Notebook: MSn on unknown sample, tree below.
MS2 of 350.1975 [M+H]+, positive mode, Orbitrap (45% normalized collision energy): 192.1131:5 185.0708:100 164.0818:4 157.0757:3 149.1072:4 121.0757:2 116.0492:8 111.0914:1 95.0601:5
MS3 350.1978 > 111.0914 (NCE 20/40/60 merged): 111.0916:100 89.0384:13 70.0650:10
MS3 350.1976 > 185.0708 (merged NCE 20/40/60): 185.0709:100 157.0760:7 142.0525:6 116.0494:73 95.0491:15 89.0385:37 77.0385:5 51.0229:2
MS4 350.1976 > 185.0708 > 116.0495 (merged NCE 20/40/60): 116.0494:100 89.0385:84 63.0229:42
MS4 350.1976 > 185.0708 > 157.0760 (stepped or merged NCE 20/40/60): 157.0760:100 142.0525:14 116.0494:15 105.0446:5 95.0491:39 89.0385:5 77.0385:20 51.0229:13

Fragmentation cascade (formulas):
C20H24N5O+ -(C14H13N3O)-> C6H11N2+
C20H24N5O+ -(C9H15N3)-> C11H9N2O+ -(C3H3NO)-> C8H6N+
C20H24N5O+ -(C9H15N3)-> C11H9N2O+ -(CO)-> C10H9N2+
formula	C20H23N5O
smiles	Cn1nc(-c2ccccc2)cc1C(=O)N1CCC(c2ccnn2C)CC1
name	4-(1-methyl-1H-pyrazol-5-yl)-1-(1-methyl-3-phenyl-1H-pyrazole-5-carbonyl)piperidine
